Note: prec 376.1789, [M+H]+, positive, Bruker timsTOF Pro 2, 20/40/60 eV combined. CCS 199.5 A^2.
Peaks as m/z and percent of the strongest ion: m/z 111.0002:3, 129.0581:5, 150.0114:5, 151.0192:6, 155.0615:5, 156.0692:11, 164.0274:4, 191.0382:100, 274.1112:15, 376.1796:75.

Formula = C20H26ClN3O2
Groups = tertiary amine; benzene ring; piperidine; pyrazole; aryl chloride
Smiles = Clc1ccc(-n2ccc(CN3CCC(OCC4CCCO4)CC3)n2)cc1
Name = 1-{[1-(4-chlorophenyl)-1H-pyrazol-3-yl]methyl}-4-[(oxolan-2-yl)methoxy]piperidine
